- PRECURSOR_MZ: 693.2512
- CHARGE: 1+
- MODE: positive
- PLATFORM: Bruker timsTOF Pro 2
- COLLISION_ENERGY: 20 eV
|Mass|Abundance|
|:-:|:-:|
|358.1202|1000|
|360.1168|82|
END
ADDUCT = [2M+Na]+
FORMULA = C16H21N3O3S
PRECURSOR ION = C32H42N6NaO6S2+
